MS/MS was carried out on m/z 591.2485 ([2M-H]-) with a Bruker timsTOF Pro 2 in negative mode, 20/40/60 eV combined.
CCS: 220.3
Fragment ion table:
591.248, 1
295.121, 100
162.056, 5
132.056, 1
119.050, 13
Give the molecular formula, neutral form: C16H16N4O2. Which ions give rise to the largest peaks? 295.121 C16H15N4O2-; 162.056 C9H8NO2-; 119.050 C8H7O-. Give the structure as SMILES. CC(NC(=O)c1ccnc2c1ncn2C)c1cccc(O)c1. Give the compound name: N-[(1R)-1-(3-hydroxyphenyl)ethyl]-3-methyl-3H-imidazo[4,5-b]pyridine-7-carboxamide.
